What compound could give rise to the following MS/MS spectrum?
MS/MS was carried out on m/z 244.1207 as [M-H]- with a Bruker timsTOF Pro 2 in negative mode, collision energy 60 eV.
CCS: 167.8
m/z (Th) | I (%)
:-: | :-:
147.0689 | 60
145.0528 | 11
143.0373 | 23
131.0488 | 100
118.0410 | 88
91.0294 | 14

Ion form [M-H]-; neutral M computed as 244.1207 + 1.0073 = 245.1280.
Only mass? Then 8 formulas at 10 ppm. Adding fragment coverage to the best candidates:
C12H15N5O +1.3 ppm, 100%
C9H16FN5O2 -3.4 ppm, 37%
C10H20N3O2P -5.5 ppm, 37%
C7H15F4N5 +6.6 ppm, 34%
Best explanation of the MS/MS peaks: C12H15N5O (+1.3 ppm, RDBE 8).
Top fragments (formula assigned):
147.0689 C7H7N4-, loss of C5H7NO
145.0528 C7H5N4-, loss of C5H9NO
118.0410 C6H4N3-, loss of C6H10N2O
Portions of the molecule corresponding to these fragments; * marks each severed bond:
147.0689 *NCc1nc2cccnc2[nH]1
145.0528 *NCc1nc2cccnc2[nH]1
118.0410 *c1nc2cccnc2[nH]1
The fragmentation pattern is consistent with NC1(C(=O)NCc2nc3cccnc3[nH]2)CCC1, formula C12H15N5O.
